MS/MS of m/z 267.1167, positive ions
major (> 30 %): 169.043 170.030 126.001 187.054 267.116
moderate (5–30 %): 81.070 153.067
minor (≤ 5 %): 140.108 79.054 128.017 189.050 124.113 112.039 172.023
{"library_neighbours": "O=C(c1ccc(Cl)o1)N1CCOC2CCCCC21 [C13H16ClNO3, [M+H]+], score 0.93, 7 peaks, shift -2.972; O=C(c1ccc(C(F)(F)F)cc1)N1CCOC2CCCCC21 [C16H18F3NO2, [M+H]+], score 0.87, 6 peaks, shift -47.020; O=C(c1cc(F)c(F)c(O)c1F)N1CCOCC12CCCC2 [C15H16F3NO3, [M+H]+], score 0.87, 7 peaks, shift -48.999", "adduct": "[M+H]+", "neutral_mass": "266.1089", "formula": "C13H18N2O2S", "fragments": "187.054 C7H11N2O2S+, 169.043 C7H9N2OS+, 140.108 C8H14NO+, 126.001 C5H4NOS+, 81.070 C6H9+, 79.054 C6H7+", "smiles": "Cc1nscc1C(=O)N1CCOCC12CCCC2", "instrument": "Bruker timsTOF Pro 2", "collision_energy": "20 eV", "ccs": "157.7"}
